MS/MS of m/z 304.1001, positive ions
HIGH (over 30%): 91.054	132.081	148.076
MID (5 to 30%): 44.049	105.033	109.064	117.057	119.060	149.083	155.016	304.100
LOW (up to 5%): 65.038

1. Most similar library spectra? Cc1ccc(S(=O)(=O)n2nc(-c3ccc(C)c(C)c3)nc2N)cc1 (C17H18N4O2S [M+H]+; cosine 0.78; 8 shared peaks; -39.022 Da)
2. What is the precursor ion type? [M+H]+
3. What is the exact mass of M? 303.0929
4. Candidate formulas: C16H17NO3S (-0.3 ppm), C13H15F2NO5 (+3.3 ppm), C10H20Cl2FN3O2 (+3.8 ppm), C11H17F4NO2S (+4.0 ppm), C9H20ClFN3O3P (+4.4 ppm); 25 CHNOPSFCl formulas within 5 ppm
5. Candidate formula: C16H17NO3S
6. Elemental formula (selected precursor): C16H18NO3S+
7. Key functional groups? ketone; sulfonamide; benzene ring
8. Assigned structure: Cc1ccc(S(=O)(=O)N(C)CC(=O)c2ccccc2)cc1
9. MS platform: Orbitrap ID-X
10. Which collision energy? merged NCE 15/20/60
